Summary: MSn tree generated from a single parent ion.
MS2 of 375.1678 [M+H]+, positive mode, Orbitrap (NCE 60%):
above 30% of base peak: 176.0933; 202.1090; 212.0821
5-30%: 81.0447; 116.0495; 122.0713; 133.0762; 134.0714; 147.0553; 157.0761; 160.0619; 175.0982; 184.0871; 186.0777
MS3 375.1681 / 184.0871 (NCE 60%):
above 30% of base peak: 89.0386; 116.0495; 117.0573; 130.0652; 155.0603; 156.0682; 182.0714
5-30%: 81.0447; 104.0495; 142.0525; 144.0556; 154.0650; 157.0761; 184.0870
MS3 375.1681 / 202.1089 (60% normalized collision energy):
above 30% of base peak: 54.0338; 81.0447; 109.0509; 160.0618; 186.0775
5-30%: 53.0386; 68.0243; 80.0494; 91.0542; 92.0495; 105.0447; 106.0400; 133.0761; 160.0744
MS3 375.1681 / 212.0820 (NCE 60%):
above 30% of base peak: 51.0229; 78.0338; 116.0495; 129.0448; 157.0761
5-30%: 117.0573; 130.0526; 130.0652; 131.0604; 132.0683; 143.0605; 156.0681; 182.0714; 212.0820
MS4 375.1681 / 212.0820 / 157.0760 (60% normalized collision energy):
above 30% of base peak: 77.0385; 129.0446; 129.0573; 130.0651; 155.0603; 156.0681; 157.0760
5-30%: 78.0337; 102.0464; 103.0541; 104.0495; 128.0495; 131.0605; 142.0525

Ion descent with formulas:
C19H19N8O+, minus C8H9N5O gives C11H10N3+
C19H19N8O+, minus C9H7N3O gives C10H12N5+
C19H19N8O+, minus C7H9N5 gives C12H10N3O+, minus C2HNO gives C10H9N2+
Question: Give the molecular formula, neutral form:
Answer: C19H18N8O
Question: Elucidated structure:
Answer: Cc1nc2ncnn2c(N2CC(n3nc(-c4ccncc4)ccc3=O)C2)c1C
